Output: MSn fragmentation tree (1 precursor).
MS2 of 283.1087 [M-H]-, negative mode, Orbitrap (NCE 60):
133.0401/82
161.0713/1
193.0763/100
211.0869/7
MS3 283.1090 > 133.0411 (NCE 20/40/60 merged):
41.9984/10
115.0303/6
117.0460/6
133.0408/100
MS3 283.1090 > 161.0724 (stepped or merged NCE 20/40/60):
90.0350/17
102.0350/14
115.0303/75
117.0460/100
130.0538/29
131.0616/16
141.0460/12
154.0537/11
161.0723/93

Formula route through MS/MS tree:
C16H15N2O3- -(C9H10O2)-> C7H5N2O-
C16H15N2O3- -(C7H6O2)-> C9H9N2O-
- What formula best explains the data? C16H16N2O3
- Canonical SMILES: COCC(=O)Nc1ccccc1NC(=O)c1ccccc1
